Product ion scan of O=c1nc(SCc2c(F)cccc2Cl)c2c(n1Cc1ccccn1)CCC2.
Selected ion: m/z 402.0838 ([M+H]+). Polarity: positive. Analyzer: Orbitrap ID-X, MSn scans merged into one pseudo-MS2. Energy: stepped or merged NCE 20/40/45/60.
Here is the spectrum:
intense (30-100%) | 107.029,143.006,402.083
moderate (5-30%) | 57.013,83.029,93.057,108.037,116.990,167.027,226.098
faint (0-5%) | 66.046,66.974,72.984,80.049,81.013,259.077
